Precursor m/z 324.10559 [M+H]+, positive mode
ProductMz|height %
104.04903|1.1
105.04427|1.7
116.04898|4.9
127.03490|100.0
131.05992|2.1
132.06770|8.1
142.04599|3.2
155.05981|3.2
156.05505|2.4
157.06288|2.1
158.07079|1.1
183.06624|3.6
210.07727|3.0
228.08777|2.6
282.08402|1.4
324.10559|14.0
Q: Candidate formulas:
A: C17H11F2N5 (+0.2 ppm), C12H17N7S2 (-1.2 ppm), C11H13N7O5 (+1.5 ppm); 27 CHNOPSFCl formulas within 5 ppm
Q: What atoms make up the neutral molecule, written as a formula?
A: C17H11F2N5
Q: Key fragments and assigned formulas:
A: 127.03490 C7H5F2+
Q: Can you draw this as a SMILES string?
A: Fc1cc(F)cc(Cc2nc3nccc(-c4ccccn4)n3n2)c1
Q: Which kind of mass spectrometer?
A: Orbitrap ID-X
Q: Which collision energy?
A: NCE 60%
